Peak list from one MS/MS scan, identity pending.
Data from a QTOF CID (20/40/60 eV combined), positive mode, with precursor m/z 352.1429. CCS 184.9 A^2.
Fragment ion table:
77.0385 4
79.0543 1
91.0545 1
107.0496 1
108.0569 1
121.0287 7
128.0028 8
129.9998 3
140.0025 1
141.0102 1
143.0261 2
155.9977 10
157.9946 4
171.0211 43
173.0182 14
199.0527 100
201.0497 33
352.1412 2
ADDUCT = [M+H]+
FORMULA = C17H22ClN3O3
GROUPS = alcohol; methoxy; secondary amine; benzene ring; pyrazole; aryl chloride
NAME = (1R,2R,3S)-3-{[(3-chloro-5-ethoxy-4-methoxyphenyl)methyl]amino}-2-(1H-pyrazol-1-yl)cyclobutan-1-ol
SMILES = CCOc1cc(CNC2CC(O)C2n2cccn2)cc(Cl)c1OC
